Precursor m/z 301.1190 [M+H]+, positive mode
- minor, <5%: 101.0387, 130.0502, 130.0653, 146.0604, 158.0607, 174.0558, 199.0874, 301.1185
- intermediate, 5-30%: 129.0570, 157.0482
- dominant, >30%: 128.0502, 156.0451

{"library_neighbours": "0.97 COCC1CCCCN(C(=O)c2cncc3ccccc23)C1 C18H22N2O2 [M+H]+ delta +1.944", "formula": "C16H16N2O4", "fragments": "158.0607 C10H8NO+; 156.0451 C10H6NO+; 128.0502 C9H6N+", "smiles": "O=C(O)CC1COCCN1C(=O)c1cncc2ccccc12", "instrument": "Bruker timsTOF Pro 2", "collision_energy": "40 eV", "ccs": "167.6"}
